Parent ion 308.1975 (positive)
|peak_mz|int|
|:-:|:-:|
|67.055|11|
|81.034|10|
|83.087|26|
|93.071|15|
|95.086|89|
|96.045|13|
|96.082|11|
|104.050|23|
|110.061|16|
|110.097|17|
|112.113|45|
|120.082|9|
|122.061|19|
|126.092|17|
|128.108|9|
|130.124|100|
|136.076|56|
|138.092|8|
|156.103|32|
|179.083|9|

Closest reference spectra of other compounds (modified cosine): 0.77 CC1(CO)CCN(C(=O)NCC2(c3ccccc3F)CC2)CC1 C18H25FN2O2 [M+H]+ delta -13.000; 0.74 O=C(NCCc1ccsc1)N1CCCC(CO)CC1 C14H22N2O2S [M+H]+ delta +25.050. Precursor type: [M+H]+. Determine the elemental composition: C16H25N3O3. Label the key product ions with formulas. 136.076 C8H10NO+; 130.124 C7H16NO+; 95.086 C7H11+. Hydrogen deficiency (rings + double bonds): 6. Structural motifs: alcohol, methoxy, urea, pyridine, pyrrolidine. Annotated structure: N(CCc1cccnc1OC)C(=O)N1CC(C)C(C)(CO)C1. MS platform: Bruker timsTOF Pro 2. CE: 40 eV. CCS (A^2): 174.8.
